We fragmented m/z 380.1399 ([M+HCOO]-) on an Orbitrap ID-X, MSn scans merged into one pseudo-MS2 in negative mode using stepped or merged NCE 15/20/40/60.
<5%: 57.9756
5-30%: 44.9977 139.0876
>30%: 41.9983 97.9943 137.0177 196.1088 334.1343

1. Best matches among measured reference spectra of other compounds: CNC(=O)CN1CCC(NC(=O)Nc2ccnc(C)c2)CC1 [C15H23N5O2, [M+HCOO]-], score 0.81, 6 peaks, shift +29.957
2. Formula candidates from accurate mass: C15H21N5O2S (+0.3 ppm), C12H25ClF3N3S (+2.1 ppm), C10H21F4N5OS (+4.2 ppm), C12H19F6N3O (-4.6 ppm); 24 CHNOPSFCl formulas within 5 ppm
3. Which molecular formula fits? C15H21N5O2S
4. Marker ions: 41.9983 = cyanate
5. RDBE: 8
6. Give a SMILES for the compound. CNC(=O)CN1CCC(NC(=O)c2sc3nccn3c2C)CC1
